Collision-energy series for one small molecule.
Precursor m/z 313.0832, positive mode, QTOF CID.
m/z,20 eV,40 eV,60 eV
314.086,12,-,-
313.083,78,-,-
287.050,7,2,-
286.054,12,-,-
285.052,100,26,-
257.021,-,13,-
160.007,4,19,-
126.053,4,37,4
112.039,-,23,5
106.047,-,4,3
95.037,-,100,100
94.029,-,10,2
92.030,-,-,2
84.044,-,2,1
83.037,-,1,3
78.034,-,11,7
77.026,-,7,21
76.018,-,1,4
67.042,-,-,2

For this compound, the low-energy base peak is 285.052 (C9H12F3N2O3S+) and the high-energy base peak is 95.037 (C5H5NO+).
Adduct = [M+H]+
Fragments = 285.052 C9H12F3N2O3S+; 257.021 C7H8F3N2O3S+; 160.007 C5H6NO3S+; 126.053 C4H7F3N+; 95.037 C5H5NO+; 78.034 C5H4N+; 77.026 C5H3N+
Formula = C11H15F3N2O3S
Smiles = CCOc1ccc(S(=O)(=O)N(CC)CC(F)(F)F)cn1
Name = 6-ethoxy-N-ethyl-N-(2,2,2-trifluoroethyl)pyridine-3-sulfonamide
